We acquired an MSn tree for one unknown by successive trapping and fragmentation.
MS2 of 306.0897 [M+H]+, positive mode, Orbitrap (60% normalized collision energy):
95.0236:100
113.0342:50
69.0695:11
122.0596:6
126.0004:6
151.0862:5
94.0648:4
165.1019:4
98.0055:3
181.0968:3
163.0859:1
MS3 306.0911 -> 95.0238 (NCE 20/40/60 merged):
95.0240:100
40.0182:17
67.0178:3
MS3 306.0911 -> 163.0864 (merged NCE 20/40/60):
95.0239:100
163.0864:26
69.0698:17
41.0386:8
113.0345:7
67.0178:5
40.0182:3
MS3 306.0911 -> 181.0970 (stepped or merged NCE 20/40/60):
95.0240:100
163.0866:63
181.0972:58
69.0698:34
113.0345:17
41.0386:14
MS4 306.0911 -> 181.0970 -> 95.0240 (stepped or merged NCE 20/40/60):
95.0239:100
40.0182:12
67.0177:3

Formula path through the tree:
C14H16N3O3S+ -(C10H13NO2S)-> C4H3N2O+
C14H16N3O3S+ -(C5H5NO2S)-> C9H11N2O+
Provide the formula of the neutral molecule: C14H15N3O3S
What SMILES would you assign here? O=C(O)c1csc(NC(=O)c2ccn(C3CCCC3)n2)c1
